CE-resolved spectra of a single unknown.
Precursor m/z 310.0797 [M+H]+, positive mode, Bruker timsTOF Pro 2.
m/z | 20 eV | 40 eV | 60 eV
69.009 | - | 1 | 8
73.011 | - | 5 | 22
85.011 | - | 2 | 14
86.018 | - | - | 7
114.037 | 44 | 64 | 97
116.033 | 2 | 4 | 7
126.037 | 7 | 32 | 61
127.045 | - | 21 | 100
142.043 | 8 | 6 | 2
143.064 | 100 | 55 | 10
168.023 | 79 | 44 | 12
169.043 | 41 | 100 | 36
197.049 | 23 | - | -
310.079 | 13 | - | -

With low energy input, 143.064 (C6H11N2S+) is the prominent product ion; with high energy input, 127.045 (C6H9NS+) is.
Formula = C12H15N5OS2
Smiles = Cc1nc(C)c(CNC(=O)Nc2nnc(C3CC3)s2)s1
